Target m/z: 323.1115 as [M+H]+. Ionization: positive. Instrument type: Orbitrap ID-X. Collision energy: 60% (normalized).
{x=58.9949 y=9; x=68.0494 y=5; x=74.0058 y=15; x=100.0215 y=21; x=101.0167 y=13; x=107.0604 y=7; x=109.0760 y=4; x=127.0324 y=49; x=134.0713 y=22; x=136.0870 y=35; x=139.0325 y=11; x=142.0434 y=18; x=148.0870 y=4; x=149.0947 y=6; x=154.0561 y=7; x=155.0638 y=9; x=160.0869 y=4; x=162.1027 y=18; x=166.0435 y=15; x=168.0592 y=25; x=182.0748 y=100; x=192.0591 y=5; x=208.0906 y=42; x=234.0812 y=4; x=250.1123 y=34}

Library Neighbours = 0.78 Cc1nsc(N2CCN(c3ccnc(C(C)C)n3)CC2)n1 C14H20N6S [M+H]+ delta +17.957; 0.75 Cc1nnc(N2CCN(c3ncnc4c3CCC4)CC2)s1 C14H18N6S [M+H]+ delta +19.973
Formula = C13H18N6S2
Smiles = CSc1nc(C)cc(N2CCN(c3nc(C)ns3)CC2)n1
Name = 4-methyl-6-[4-(3-methyl-1,2,4-thiadiazol-5-yl)piperazin-1-yl]-2-(methylsulfanyl)pyrimidine
